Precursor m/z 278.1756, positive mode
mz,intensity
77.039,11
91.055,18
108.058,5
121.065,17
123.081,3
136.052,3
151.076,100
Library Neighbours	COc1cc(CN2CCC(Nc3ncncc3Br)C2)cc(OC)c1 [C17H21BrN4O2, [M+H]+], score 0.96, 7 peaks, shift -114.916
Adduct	[M+H]+
Neutral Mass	277.1678
Formula	C16H23NO3
Precursor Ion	C16H24NO3+
Smiles	COc1cc(CN2CCC(O)(C3CC3)C2)cc(OC)c1
Instrument	Bruker timsTOF Pro 2
Collision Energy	40 eV
Ccs	170.7
